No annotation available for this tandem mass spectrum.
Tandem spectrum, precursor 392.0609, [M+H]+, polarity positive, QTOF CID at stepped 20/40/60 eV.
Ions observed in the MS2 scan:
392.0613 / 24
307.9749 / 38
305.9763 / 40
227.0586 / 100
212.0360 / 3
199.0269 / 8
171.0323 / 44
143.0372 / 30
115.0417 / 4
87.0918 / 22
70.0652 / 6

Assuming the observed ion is [M+H]+, M is 392.0609 - 1.0073 = 391.0536 Da.
Allowing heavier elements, C17H18BrN3O3 fits at +1.2 ppm (RDBE 10).
My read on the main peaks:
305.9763 C13H9BrNO3+, loss of C4H10N2
143.0372 C9H5NO+, loss of C8H14BrN2O2
87.0918 C4H11N2+, loss of C13H8BrNO3
70.0652 C4H8N+, loss of C13H11BrN2O3; pyrrolinium (proline/pyrrolidine immonium)
Q: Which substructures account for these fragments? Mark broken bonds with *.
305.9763 *C(=O)c1c[nH]cc1-c1cc(Br)c2c(c1)OCCO2
87.0918 *N1CCC(N)C1
Structure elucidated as NC1CCN(C(=O)c2c[nH]cc2-c2cc(Br)c3c(c2)OCCO3)C1; its formula is C17H18BrN3O3.
